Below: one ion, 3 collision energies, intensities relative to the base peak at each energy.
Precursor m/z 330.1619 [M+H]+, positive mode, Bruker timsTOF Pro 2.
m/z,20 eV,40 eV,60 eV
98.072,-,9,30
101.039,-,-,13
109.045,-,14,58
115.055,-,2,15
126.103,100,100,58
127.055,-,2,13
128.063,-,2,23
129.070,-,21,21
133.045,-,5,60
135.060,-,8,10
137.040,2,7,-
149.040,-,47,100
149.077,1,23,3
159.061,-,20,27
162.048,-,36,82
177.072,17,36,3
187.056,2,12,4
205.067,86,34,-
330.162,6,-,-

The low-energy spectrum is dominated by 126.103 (C6H12N3+), the high-energy spectrum by 149.040 (C9H6FO+).
Fragments: 205.067 C12H10FO2+, 187.056 C12H8FO+, 177.072 C11H10FO+, 159.061 C11H8F+, 149.077 C10H10F+, 149.040 C9H6FO+, 133.045 C9H6F+, 129.070 C10H9+
Formula: C18H20FN3O2
Smiles: CCc1[nH]nc(NC(=O)C2CC23CCOc2ccc(F)cc23)c1C
